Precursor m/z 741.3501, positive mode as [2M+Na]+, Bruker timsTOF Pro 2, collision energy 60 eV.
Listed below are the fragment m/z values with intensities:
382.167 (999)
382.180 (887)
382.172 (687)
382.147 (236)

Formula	C17H24F3N3O2
Precursor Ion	C34H48F6N6NaO4+
Rdbe	6
